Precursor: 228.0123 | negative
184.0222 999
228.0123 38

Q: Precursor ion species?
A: [M-H]-
Q: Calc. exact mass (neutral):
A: 229.0197
Q: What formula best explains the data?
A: C12H7NO2S
Q: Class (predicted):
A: Organoheterocyclic compounds / Quinolines and derivatives
Q: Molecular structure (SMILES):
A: O=C(O)c1cc2cc3ccccc3nc2s1
Q: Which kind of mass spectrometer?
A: Orbitrap ID-X
Q: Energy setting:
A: NCE 15%
